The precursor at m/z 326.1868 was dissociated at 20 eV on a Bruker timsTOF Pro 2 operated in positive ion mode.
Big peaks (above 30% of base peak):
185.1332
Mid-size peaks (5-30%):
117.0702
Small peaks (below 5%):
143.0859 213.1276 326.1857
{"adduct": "[M+H]+", "formula": "C19H23N3O2", "groups": "amide, benzene ring", "smiles": "C1CC2CC1CC2(Cc1ccccc1)C(=O)NC(C)c1ncon1"}
